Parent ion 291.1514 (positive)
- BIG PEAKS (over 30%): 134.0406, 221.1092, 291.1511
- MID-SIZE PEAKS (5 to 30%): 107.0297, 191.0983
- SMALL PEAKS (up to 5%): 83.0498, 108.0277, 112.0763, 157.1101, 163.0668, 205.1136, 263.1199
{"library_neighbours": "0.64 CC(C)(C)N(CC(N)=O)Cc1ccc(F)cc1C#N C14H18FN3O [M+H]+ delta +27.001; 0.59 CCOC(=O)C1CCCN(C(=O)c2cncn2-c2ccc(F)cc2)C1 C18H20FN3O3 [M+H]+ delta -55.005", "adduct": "[M+H]+", "neutral_mass": "290.1431", "formula": "C16H19FN2O2", "fragments": "221.1092 C12H14FN2O+; 134.0406 C8H5FN+; 107.0297 C7H4F+", "smiles": "CC1CN(Cc2ccc(C#N)cc2F)CC2(CCOC2)O1", "instrument": "Bruker timsTOF Pro 2", "collision_energy": "stepped 20/40/60 eV"}
